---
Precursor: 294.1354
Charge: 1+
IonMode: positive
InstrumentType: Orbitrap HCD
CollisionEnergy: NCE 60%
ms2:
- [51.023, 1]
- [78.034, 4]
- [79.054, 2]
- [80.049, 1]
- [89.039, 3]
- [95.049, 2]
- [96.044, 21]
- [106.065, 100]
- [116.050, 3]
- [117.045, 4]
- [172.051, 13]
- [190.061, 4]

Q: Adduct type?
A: [M+H]+
Q: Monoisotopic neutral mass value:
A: 293.1277
Q: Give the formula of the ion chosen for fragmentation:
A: C16H16N5O+
Q: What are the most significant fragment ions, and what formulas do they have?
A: 172.051 C9H6N3O+, 117.045 C7H5N2+, 106.065 C7H8N+, 78.034 C5H4N+
Q: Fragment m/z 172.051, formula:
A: C9H6N3O+
Q: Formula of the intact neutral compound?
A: C16H15N5O
Q: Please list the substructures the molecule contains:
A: amide; benzene ring; pyridine
Q: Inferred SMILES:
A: CC(NC(=O)c1cnn(-c2ccccc2)n1)c1ccccn1
